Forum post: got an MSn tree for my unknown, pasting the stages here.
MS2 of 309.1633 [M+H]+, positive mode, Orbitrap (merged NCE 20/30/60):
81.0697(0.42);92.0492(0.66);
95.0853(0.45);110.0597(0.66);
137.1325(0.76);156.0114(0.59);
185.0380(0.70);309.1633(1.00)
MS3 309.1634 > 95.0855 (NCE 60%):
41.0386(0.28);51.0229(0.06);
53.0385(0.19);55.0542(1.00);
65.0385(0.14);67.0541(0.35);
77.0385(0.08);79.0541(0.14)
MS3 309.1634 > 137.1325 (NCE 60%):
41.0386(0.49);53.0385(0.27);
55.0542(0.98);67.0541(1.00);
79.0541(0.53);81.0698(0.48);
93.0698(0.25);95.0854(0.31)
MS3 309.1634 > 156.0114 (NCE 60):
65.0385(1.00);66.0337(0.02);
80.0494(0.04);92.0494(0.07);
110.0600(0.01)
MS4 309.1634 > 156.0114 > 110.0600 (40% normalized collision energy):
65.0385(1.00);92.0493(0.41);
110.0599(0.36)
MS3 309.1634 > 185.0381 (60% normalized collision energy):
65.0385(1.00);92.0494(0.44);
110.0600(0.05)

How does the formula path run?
C16H25N2O2S+ -(C9H14N2O2S)-> C7H11+
C16H25N2O2S+ -(C6H8N2O2S)-> C10H17+
C16H25N2O2S+ -(C10H19N)-> C6H6NO2S+
C16H25N2O2S+ -(C9H16)-> C7H9N2O2S+
Q: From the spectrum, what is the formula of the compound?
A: C16H24N2O2S
Q: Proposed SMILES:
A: CC1(C)CC2CC(C)(CN2S(=O)(=O)c2cccc(N)c2)C1
